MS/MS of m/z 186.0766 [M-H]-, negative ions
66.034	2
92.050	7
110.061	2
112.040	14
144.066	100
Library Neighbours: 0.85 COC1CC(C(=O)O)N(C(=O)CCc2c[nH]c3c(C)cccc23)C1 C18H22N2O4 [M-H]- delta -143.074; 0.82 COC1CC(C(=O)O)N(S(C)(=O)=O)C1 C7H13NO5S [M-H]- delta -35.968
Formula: C8H13NO4
Neutral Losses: C2H2O (ketene) to 144.066
Smiles: COC1CC(C(=O)O)N(C(C)=O)C1
Instrument: Orbitrap ID-X
Collision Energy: 30% (normalized)
